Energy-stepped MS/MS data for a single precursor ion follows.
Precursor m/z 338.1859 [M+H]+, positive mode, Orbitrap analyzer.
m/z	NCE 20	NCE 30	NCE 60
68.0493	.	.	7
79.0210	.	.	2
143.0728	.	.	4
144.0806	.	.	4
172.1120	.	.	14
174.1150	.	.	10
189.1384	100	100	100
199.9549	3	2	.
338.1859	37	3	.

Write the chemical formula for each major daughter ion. 189.1384 C12H17N2+; 174.1150 C11H14N2+; 172.1120 C12H14N+. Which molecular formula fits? C20H23N3O2. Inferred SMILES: CCc1ccc(N(C(=O)Nc2ccccc2OC)C2=NCCC2)cc1. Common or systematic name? 1-(3,4-dihydro-2H-pyrrol-5-yl)-1-(4-ethylphenyl)-3-(2-methoxyphenyl)urea.
